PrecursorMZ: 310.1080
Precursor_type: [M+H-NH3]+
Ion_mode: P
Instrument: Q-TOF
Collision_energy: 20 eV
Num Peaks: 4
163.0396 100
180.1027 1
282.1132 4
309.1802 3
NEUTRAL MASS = 326.1267
CANDIDATE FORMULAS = C18H18N2O4 (+1.9 ppm), C13H27ClN2OS2 (+5.9 ppm), C9H17F3N8S (+7.3 ppm), C7H19F4N6O2P (+9.0 ppm); 55 CHNOPSFCl formulas within 10 ppm
FORMULA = C18H18N2O4
PRECURSOR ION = C18H16NO4+
FRAGMENTS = 282.1132 C17H16NO3+, 163.0396 C9H7O3+
SMILES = NC(=O)C(Cc1ccccc1)NC(=O)c1ccc2c(c1)OCCO2
